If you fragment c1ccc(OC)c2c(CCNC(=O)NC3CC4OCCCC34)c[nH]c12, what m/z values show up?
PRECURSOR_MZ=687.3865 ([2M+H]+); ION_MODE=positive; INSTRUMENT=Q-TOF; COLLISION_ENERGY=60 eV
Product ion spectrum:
productMz: [111.0791,128.1083,174.0915,174.1014,175.0877,191.1212,217.0953]
ab: [14,26,100,18,16,13,5]
annotation: ["C7H11O+","C7H14NO+","C11H12NO+","C10H12N3+","C10H11N2O+",null,"C12H13N2O2+"]
CCS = 255.5
